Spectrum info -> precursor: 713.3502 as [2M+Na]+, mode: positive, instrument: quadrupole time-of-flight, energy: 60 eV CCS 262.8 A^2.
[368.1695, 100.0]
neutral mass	345.1801
formula	C17H23N5O3
fragments	368.1695 C17H23N5NaO3+
